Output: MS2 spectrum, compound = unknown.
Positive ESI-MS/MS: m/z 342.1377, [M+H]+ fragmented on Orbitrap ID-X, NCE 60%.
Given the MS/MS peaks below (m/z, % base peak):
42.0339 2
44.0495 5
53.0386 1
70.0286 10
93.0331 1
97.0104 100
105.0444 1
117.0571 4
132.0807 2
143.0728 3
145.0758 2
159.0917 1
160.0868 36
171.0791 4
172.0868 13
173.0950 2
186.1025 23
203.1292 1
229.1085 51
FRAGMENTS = 229.1085 C12H13N4O+; 160.0868 C9H10N3+; 97.0104 C5H5S+
FORMULA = C17H19N5OS
GROUPS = urea, pyridine, thiophene, pyrazole
SMILES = Cc1cc(-c2cccnc2)nn1CCNC(=O)NCc1cccs1
